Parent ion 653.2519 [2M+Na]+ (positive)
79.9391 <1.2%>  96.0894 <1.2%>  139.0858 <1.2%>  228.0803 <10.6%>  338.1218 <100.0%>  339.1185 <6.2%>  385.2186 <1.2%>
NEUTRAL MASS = 315.1307
FORMULA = C13H16F3N5O
PRECURSOR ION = C26H32F6N10NaO2+
RDBE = 7
GROUPS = amide; pyrazole; trifluoromethyl
SMILES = Cc1cc(C(=O)NC(c2c(C)nn(C)c2C)C(F)(F)F)[nH]n1
INSTRUMENT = Bruker timsTOF Pro 2
COLLISION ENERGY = 40 eV
CCS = 234.4
